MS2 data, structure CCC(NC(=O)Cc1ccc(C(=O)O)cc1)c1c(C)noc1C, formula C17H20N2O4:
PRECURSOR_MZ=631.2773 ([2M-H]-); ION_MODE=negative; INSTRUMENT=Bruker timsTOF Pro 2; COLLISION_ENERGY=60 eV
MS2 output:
- Dominant (above 30% of base peak): 91.0555 [C7H7-], 135.0448 [C8H7O2-], 315.1353 [C17H19N2O4-]
- Intermediate (5-30%): 96.0463 [C5H6NO-], 134.0597 [C8H8NO-], 136.0791
Collision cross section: 253.0
